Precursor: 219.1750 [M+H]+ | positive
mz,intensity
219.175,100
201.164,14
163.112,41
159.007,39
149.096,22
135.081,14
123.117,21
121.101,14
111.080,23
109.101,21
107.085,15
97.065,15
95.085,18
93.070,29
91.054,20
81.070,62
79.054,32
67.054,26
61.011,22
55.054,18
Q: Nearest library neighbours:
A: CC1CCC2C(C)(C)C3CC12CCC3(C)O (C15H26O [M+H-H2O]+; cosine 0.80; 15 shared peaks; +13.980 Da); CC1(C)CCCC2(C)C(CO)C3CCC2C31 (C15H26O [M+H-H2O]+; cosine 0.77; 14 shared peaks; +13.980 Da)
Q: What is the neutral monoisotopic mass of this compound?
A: 218.1671
Q: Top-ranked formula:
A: C15H22O
Q: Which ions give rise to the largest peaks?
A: 163.112 C11H15O+, 81.070 C6H9+, 79.054 C6H7+
Q: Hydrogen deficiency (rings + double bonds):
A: 5
Q: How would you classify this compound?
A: Sesquiterpenoids
Q: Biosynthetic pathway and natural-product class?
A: Terpenoids > Sesquiterpenoids > Eremophilane sesquiterpenoids
Q: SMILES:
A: C=C(C)C1CCC2=CC(=O)CC(C)C2(C)C1
Q: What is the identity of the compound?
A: Nootkatone
Q: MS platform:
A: Orbitrap ID-X
Q: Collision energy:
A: stepped or merged NCE 20/30/60
